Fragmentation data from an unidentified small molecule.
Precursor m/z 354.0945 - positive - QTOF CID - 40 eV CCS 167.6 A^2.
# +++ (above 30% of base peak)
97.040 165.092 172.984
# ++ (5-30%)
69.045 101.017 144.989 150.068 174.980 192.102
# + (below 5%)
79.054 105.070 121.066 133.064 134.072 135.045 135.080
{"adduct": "[M+H]+", "precursor_ion": "C15H20N3O3S2+", "fragments": "192.102 C11H14NO2+; 172.984 C5H5N2OS2+; 165.092 C10H13O2+; 144.989 C4H5N2S2+; 133.064 C9H9O+; 105.070 C8H9+; 101.017 C3H5N2S+", "formula": "C15H19N3O3S2", "groups": "amide, methoxy, thioether, benzene ring", "smiles": "COc1ccc(CCNC(=O)CSc2nnc(C)s2)cc1OC"}
